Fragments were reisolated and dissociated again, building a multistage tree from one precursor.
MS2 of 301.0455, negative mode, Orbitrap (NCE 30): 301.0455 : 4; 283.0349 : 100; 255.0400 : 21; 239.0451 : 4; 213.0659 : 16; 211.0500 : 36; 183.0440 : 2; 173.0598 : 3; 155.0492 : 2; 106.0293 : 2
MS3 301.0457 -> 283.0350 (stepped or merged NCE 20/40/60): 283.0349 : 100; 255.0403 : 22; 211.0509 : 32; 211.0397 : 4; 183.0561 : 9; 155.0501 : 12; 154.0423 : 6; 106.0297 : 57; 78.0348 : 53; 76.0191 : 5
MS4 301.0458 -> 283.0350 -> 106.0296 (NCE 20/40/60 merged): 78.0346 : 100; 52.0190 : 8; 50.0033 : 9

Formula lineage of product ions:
C14H9N2O6- -(H2O)-> C14H7N2O5- -(C8H3NO4)-> C6H4NO-
adduct	[M-H]-
formula	C14H10N2O6
class	Organoheterocyclic compounds > Azobenzenes
smiles	O=C(O)c1cc(N=Nc2ccc(O)c(C(=O)O)c2)ccc1O
name	Olsalazine
